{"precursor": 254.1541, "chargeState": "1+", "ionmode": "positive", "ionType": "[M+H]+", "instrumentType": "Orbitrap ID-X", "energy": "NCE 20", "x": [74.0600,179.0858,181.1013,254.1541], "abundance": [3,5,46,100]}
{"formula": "C17H19NO", "class": "Organonitrogen compounds / Amines", "groups": "tertiary amine, benzene ring", "name": "Nefopam", "smiles": "CN1CCOC(c2ccccc2)c2ccccc2C1"}
